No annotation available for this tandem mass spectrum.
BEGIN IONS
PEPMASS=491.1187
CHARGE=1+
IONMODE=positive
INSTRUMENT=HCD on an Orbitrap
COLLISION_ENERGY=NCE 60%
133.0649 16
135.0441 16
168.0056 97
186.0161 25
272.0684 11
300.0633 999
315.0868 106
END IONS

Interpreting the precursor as [M+H]+ gives M = 491.1187 - 1.0073, i.e. 490.1114 Da.
5 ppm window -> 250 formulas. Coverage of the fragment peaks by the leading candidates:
C23H13F3N8O2 +0.1 ppm, 100%
C25H16F6N2O2 -0.4 ppm, 100%
C19H18F4N4O7 +0.5 ppm, 100%
C23H22O12 +0.6 ppm, 100%
C16H22N6O10S -0.8 ppm, 100%
Rather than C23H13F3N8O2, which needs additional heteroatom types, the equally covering C23H22O12 is selected (+0.6 ppm, RDBE 13).
With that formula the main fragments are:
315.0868 C17H15O6+, loss of an anhydro-hexuronic acid (C6H8O6)
300.0633 C16H12O6+, loss of C7H11O6
Record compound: Comanthoside B [C23H22O12] COc1ccc(-c2cc(=O)c3c(O)c(OC)c(OC4OC(C(=O)O)C(O)C(O)C4O)cc3o2)cc1
Biosynthetic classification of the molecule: Shikimates and Phenylpropanoids; Flavonoids; Flavones
Organisms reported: Comanthosphace japonica
